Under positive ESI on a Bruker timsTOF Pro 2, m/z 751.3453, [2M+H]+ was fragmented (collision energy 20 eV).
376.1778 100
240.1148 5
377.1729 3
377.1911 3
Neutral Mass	375.1695
Formula	C21H21N5O2
Fragments	376.1778 C21H22N5O2+
